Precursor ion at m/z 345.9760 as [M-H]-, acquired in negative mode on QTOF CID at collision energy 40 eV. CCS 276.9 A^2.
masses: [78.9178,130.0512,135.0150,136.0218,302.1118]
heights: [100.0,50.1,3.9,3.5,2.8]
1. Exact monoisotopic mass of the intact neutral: 346.9827
2. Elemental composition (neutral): C12H14BrNO4S
3. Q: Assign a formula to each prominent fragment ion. 136.0218 C7H6NS-, 135.0150 C7H5NS-, 130.0512 C5H8NO3-, 78.9178 Br-
4. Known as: 4-[2-(5-bromothiophen-2-yl)propanoyl]morpholine-3-carboxylic acid
5. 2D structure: CC(C(=O)N1CCOCC1C(=O)O)c1ccc(Br)s1
